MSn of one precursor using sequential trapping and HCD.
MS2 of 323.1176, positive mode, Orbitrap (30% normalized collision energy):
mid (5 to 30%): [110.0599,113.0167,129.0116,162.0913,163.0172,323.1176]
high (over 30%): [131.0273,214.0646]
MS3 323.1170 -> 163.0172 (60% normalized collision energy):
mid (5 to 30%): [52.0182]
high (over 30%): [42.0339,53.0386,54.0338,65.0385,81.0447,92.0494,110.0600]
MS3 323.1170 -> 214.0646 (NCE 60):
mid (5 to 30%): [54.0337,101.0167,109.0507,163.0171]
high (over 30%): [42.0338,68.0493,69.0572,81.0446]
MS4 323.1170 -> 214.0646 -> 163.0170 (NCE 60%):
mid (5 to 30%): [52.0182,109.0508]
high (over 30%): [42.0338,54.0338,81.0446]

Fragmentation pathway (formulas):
C14H19N4O3S+ -(C6H7NO)-> C8H12N3O2S+
ADDUCT	[M+H]+
FORMULA	C14H18N4O3S
SMILES	Cc1ccc(OC2CCN(S(=O)(=O)c3cn(C)cn3)C2)nc1
